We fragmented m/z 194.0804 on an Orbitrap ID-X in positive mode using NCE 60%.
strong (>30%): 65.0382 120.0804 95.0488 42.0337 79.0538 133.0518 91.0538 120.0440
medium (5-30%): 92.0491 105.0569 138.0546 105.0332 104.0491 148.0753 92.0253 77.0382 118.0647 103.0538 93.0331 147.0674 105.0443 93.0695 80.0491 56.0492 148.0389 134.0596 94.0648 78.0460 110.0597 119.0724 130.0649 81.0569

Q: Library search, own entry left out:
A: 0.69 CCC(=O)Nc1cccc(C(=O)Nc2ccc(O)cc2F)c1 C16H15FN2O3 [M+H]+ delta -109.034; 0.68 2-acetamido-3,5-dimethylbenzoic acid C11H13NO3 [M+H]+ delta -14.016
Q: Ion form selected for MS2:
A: [M+H]+
Q: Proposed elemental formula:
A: C10H11NO3
Q: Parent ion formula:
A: C10H12NO3+
Q: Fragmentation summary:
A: 120.0804 C8H10N+; 95.0488 C6H7O+; 79.0538 C6H7+; 65.0382 C5H5+; 42.0337 C2H4N+
Q: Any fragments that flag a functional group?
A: 105.0332 = benzoyl
Q: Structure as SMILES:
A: c1(C(=O)O)cccc2c1OCCN2C
